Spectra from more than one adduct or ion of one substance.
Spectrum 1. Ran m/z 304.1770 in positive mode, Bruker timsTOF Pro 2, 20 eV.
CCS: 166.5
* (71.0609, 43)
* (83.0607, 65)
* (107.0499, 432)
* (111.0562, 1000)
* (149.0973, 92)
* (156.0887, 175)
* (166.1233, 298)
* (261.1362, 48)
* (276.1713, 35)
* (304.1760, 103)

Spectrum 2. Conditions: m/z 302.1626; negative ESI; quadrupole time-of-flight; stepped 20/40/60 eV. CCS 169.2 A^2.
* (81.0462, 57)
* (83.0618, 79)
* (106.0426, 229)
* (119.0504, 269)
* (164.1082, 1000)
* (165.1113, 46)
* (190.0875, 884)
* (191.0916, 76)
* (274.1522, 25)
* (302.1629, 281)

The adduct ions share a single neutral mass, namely 303.1697 from 304.1770 as [M+H]+, 303.1699 from 302.1626 as [M-H]-.
FORMULA	C15H21N5O2
FRAGMENTS	from the [M+H]+ precursor, 261.1362 C13H17N4O2+, 166.1233 C10H16NO+, 156.0887 C5H10N5O+, 149.0973 C10H13O+, 107.0499 C7H7O+
SMILES	CC(CCc1ccc(O)cc1)NC(=O)c1cn(CCN)nn1
